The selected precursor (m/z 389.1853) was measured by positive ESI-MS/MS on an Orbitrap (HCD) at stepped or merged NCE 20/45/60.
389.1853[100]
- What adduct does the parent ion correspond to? [M+H-H2O]+
- Formula: C24H26N2O4
